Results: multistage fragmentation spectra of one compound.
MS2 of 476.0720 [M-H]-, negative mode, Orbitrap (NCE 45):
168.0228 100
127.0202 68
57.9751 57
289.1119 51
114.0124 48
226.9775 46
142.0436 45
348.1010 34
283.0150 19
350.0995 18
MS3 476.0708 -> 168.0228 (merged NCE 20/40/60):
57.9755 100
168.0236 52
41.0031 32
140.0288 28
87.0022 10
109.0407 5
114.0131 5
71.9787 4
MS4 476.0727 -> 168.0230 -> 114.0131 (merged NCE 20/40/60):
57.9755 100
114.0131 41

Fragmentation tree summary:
C21H20Cl2N5O2S- -(C13H13ClN4OS)-> C8H7ClNO-
C21H20Cl2N5O2S- -(C15H14Cl2N2O)-> C6H6N3OS- -(C3H2O)-> C3H4N3S-
Write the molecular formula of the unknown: C21H21Cl2N5O2S. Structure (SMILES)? CC(NC(=O)CSc1nnc(CC(=O)Nc2ccc(Cl)c(Cl)c2)n1C)c1ccccc1.
